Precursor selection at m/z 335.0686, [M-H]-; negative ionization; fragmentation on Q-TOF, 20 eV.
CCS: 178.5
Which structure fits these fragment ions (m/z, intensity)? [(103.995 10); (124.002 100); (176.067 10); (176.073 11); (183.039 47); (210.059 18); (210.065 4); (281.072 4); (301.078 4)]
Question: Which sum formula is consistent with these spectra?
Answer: C13H15F3N2O3S
Question: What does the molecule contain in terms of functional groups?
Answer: amide; methoxy; urea; thioether; benzene ring; trifluoromethyl
Question: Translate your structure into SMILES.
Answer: COc1cccc(CSCC(=O)NC(=O)NCC(F)(F)F)c1
